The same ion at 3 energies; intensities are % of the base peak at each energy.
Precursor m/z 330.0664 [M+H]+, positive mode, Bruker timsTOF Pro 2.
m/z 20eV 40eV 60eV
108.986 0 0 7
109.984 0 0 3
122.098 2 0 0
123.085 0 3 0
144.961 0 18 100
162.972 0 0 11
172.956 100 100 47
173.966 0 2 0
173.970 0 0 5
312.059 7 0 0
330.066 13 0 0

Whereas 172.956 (C7H3Cl2O+) is the most intense fragment under gentle conditions, 144.961 (C6H3Cl2+) prevails under harsh ones.
Question: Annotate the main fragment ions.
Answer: 172.956 C7H3Cl2O+; 144.961 C6H3Cl2+
Question: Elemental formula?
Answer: C15H17Cl2NO3
Question: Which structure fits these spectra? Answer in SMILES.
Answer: O=C(O)CCC1CCCN(C(=O)c2ccc(Cl)cc2Cl)C1
